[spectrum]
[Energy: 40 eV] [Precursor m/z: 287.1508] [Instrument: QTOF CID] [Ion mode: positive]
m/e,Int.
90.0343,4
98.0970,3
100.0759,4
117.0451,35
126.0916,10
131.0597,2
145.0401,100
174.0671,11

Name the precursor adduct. [M+H]+
What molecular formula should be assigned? C15H18N4O2
Q: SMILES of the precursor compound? O=C(c1ccc2[nH]cnc2c1)N1CC(N2CCOCC2)C1
